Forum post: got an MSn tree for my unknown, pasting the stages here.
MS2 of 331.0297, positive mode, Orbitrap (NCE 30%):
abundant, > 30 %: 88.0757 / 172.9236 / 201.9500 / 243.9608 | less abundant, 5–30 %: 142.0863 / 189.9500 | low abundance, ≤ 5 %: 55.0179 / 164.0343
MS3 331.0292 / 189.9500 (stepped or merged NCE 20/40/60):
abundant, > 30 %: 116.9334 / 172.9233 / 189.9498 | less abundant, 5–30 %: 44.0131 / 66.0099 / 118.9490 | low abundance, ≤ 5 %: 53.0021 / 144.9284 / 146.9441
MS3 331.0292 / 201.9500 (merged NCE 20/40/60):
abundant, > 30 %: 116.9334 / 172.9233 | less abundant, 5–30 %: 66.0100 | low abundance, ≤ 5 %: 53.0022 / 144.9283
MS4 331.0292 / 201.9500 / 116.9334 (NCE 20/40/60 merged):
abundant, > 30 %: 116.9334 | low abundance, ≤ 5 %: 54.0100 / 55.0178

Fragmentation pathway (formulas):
C12H16BrN2O4+, minus C7H11NO2 gives C5H5BrNO2+
C12H16BrN2O4+, minus C6H11NO2 gives C6H5BrNO2+, minus C3H3NO2 gives C3H2Br+
Ion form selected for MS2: [M+H]+
Assigned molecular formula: C12H15BrN2O4
Identify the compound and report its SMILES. O=C(NCCC(=O)N1CCOCC1)c1ccc(Br)o1
